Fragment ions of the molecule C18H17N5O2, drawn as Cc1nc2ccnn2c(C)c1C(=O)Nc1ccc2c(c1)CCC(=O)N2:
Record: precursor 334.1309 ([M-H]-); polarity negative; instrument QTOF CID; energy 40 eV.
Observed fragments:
HIGH:
146.0722 [C8H8N3-] 187.0511 [C10H7N2O2-]
MID:
118.0662 [C8H8N-] 103.0426 [C7H5N-] 159.0569 [C9H7N2O-]
LOW:
185.0354 65.0149 161.0723 [C9H9N2O-] 169.0398 [C10H5N2O-]
